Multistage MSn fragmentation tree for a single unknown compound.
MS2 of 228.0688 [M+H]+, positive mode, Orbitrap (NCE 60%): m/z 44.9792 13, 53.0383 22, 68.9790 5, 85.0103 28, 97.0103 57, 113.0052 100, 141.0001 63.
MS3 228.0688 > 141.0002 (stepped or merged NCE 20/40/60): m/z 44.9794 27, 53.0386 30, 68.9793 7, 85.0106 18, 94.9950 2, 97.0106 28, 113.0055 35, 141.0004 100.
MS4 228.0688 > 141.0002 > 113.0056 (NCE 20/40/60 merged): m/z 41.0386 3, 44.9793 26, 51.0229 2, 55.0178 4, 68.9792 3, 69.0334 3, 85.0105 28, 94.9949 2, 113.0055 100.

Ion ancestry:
C10H14NO3S+ -(C4H9NO)-> C6H5O2S+ -(CO)-> C5H5OS+
{"formula": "C10H13NO3S", "smiles": "O=C(O)c1ccc(CN2CCOCC2)s1"}
